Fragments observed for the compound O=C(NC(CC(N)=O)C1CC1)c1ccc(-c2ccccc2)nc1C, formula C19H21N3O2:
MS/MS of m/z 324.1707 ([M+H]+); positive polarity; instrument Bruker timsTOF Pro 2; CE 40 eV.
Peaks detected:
<5%: 167.074 [C12H9N+]. 5-30%: 213.103 [C13H13N2O+], 265.134 [C17H17N2O+], 141.071. >30%: 196.076 [C13H10NO+], 168.081 [C12H10N+].
Ion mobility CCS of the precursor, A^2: 183.0
